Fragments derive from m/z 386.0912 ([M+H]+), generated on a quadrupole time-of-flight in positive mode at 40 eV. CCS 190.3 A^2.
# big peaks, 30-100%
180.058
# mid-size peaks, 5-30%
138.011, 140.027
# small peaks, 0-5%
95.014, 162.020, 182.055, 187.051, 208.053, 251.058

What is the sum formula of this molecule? C19H16ClN3O4
Contained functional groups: amide; lactam; benzene ring; furan; aryl chloride
Identity: N-[1-(2-chlorophenyl)-2-oxopiperidin-3-yl]-5-(furan-2-yl)-1,2-oxazole-3-carboxamide
Give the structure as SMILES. O=C(NC1CCCN(c2ccccc2Cl)C1=O)c1cc(-c2ccco2)on1
